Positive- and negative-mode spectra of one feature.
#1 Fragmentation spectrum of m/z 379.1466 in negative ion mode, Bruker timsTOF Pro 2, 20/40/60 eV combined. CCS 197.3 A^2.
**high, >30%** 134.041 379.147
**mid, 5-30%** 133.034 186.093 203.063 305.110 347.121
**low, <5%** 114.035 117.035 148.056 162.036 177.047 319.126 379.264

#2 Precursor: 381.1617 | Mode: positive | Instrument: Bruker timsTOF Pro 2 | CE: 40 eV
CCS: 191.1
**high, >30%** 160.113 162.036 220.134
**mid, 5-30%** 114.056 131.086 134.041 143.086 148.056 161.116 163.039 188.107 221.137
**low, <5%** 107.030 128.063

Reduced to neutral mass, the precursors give 380.1539 from 379.1466 as [M-H]-, 380.1544 from 381.1617 as [M+H]+.
Question: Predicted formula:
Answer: C22H21FN2O3
Question: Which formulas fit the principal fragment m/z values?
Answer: from the [M+H]+ precursor, 220.134 C13H18NO2+; 188.107 C12H14NO+; 162.036 C9H5FNO+; 134.041 C8H5FN+; 128.063 C10H8+
Question: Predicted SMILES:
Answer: COC(=O)C1(c2ccccc2)CCN(C(=O)c2cc3c(F)cccc3[nH]2)CC1
